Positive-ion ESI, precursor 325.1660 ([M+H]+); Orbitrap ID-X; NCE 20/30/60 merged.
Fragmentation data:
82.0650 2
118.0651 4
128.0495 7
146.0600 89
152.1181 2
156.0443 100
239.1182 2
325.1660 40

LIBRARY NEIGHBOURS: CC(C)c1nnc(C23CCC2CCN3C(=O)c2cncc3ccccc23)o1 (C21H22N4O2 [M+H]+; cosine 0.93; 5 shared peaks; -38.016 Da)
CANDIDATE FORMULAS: C9H22FN8O2P (0.0 ppm), C18H20N4O2 (+0.3 ppm), C14H25FO7 (+0.9 ppm), C18H28OS2 (+1.7 ppm), C15H29FO2S2 (-1.8 ppm); 17 CHNOPSFCl formulas within 5 ppm
FORMULA: C18H20N4O2
FRAGMENTS: 156.0443 C10H6NO+, 128.0495 C9H6N+, 118.0651 C8H8N+
RDBE: 11
GROUPS: amide; urea; benzene ring; pyridine; piperidine
SMILES: O=C(c1cncc2ccccc12)N1CCC(N2CCNC2=O)CC1
